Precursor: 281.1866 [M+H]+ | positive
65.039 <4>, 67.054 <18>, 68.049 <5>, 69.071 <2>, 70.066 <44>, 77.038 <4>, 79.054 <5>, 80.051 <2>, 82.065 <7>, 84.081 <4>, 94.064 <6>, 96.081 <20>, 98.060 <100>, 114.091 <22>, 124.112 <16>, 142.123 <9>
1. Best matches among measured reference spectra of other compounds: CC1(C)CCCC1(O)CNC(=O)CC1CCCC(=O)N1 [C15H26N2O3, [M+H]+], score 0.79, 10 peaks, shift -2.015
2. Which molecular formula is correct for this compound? C15H24N2O3
3. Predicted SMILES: CC1CN(C(=O)CC2CCCC(=O)N2)CC2(CCC2)O1
4. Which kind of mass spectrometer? Bruker timsTOF Pro 2
5. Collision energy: 60 eV
6. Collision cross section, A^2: 172.6
